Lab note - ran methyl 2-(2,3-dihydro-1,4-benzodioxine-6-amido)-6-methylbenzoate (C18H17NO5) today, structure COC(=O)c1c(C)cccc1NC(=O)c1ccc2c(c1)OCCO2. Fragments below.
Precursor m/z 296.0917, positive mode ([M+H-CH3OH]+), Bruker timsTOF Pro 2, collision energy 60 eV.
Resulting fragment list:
```text
77.040|124 <C6H5+>
79.019|41 <C5H3O+>
79.055|61 <C6H7+>
104.051|30 <C7H6N+>
107.014|999 <C6H3O2+>
135.044|509 <C8H7O2+>
163.042|391
```
Ion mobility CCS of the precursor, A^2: 175.9
